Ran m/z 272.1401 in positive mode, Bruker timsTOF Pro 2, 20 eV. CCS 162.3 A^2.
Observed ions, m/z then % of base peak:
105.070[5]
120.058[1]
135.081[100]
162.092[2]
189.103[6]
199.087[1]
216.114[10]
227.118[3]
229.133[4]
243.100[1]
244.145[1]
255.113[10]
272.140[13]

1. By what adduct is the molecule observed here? [M+H]+
2. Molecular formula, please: C15H17N3O2
3. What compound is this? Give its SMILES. c1(OC)ccc(CCNc2oc(CC)nc2C#N)cc1
4. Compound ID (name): 2-ethyl-5-{[2-(4-methoxyphenyl)ethyl]amino}-1,3-oxazole-4-carbonitrile
